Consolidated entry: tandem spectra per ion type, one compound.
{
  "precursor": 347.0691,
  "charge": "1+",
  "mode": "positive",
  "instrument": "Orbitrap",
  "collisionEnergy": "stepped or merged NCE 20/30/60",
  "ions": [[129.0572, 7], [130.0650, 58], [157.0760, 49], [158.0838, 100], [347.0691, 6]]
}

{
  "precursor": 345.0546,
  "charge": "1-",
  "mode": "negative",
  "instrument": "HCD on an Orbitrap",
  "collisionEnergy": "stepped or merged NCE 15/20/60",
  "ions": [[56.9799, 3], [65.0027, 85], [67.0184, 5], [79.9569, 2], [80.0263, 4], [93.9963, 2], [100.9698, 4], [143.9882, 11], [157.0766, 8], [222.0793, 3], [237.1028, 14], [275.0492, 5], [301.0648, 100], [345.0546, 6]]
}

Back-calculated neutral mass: 346.0618 from 347.0691 as [M+H]+, 346.0619 from 345.0546 as [M-H]-.
- Formula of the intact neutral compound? C16H14N2O5S
- Dominant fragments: from the [M-H]- precursor, 301.0648 C15H13N2O3S-; 275.0492 C13H11N2O3S-; 157.0766 C10H9N2-; 143.9882 C5H4O3S-; 65.0027 C4HO-
- Structure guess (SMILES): c1(N(C)S(=O)(=O)c2cc(C(=O)O)oc2C)cccc2cccnc12
